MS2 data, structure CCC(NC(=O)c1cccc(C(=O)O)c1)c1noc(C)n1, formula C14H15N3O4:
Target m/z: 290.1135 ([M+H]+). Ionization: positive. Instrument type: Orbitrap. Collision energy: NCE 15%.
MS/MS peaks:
Abundant (> 30 %) at m/z 149.0235 [C8H5O3+],206.0815 [C11H12NO3+].
Less abundant (5–30 %) at m/z 125.0710 [C6H9N2O+],290.1140 [C14H16N3O4+].
Low abundance (≤ 5 %) at m/z 124.0871 [C6H10N3+],230.0928 [C12H12N3O2+],248.1033 [C12H14N3O3+],272.1035 [C14H14N3O3+].
